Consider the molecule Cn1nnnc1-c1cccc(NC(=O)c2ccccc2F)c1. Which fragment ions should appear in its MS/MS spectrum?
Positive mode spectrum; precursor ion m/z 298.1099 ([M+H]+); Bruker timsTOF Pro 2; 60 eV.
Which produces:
[74.0159, 46]; [75.0235, 85]; [90.0346, 60]; [91.0420, 35]; [93.0341, 26]; [95.0298, 460] "C6H4F+"; [102.0346, 34]; [105.0580, 250]; [117.0452, 52]; [118.0530, 22]; [119.0374, 52]; [123.0251, 999] "C7H4FO+"; [132.0687, 70]; [134.0608, 36]; [159.0568, 22]
